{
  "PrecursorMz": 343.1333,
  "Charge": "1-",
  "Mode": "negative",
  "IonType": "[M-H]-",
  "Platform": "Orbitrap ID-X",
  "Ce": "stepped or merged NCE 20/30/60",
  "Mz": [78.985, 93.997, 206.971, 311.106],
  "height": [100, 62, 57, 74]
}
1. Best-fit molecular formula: C15H24N2O5S
2. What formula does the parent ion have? C15H23N2O5S-
3. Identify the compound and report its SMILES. COC1(CNC(=O)c2cc(C)oc2C)CCN(S(C)(=O)=O)CC1
